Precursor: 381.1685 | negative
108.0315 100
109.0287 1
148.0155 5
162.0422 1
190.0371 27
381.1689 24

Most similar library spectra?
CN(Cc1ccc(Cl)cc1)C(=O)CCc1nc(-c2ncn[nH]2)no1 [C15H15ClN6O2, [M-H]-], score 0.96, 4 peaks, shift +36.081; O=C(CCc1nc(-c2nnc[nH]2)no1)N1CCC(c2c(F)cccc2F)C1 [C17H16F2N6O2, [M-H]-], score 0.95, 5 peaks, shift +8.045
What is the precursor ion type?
[M-H]-
Formula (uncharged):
C19H22N6O3
Calc. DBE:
12
Connectivity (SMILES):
COc1cccc(C2CCN(C(=O)CCc3nc(-c4nnc[nH]4)no3)CC2)c1
Which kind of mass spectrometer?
Bruker timsTOF Pro 2
Which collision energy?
20 eV
CCS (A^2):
189.1
